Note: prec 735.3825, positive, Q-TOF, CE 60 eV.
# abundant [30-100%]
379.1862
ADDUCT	[2M+Na]+
FORMULA	C18H24N6O2
GROUPS	amide; lactam; pyrazole
SMILES	Cc1c(C2C(C(=O)N(C)Cc3cc[nH]n3)CC(=O)N2C2CC2)cnn1C
